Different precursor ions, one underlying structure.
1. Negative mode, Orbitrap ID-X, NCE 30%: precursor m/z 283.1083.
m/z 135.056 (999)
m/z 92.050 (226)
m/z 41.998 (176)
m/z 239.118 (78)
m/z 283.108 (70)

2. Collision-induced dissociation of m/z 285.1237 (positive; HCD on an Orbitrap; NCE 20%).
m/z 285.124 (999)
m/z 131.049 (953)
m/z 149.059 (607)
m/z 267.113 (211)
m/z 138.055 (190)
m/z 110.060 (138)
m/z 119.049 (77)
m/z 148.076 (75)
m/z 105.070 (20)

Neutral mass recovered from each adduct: 284.1156 from 283.1083 as [M-H]-, 284.1164 from 285.1237 as [M+H]+.
- What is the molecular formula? C16H16N2O3
- What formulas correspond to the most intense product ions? from the [M-H]- precursor, 239.118 C15H15N2O-; 135.056 C7H7N2O-; 92.050 C6H6N-; 41.998 CNO-
- Enter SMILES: Cc1cccc(C(=O)NCCc2ccc(C(=O)O)cc2)n1
